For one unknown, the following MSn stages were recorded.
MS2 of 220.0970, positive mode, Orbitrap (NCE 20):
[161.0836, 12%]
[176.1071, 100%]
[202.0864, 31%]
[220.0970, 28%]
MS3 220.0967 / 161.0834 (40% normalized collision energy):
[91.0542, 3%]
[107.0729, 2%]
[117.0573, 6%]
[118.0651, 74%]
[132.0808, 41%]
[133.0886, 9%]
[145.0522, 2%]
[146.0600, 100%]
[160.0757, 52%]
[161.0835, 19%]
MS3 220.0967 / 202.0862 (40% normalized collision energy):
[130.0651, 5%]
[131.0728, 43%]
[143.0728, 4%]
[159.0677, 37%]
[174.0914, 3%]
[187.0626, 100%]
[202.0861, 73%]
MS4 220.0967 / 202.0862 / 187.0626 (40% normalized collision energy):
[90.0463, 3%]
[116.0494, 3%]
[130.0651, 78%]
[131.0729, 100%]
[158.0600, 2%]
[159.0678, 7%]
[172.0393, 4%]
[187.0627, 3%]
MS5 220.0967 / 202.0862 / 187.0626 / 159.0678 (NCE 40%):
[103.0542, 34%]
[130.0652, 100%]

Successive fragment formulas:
C12H14NO3+, minus C2H3O2 gives C10H11NO+
C12H14NO3+, minus H2O gives C12H12NO2+, minus CH3 gives C11H9NO2+, minus CO gives C10H9NO+
ADDUCT	[M+H]+
FORMULA	C12H13NO3
SMILES	c1(C(=O)O)c(C)n(C)c2ccc(OC)cc12
